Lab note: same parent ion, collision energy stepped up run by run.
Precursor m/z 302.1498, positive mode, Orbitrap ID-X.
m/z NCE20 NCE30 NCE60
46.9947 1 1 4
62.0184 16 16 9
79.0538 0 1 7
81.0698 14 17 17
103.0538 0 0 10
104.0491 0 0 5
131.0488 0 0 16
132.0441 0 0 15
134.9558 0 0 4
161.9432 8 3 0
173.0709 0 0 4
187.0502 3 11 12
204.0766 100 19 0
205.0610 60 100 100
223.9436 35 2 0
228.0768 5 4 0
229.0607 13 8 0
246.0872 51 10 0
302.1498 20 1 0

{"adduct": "[M+H]+", "fragments": "246.0872 C12H12N3O3+, 229.0607 C12H9N2O3+, 204.0766 C10H10N3O2+, 187.0502 C10H7N2O2+, 81.0698 C6H9+", "formula": "C16H19N3O3", "smiles": "CC1(C)CC(NC(=O)c2cc(-c3ccccc3O)n[nH]2)CO1"}
